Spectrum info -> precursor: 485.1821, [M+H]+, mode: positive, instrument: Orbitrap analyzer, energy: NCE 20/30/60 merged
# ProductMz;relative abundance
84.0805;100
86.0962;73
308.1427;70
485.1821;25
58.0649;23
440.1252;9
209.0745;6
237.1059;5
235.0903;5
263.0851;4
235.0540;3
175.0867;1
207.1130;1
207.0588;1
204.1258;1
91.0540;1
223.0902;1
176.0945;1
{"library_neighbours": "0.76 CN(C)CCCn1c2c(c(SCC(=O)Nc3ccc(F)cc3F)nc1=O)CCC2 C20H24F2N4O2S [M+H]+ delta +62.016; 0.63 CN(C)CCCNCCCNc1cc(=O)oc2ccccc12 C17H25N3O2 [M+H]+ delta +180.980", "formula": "C22H27F3N4O3S", "smiles": "c1cc(OC(F)(F)F)ccc1NC(=O)CSc1nc(=O)n(CCCN(C)C)c2c1CCCC2"}
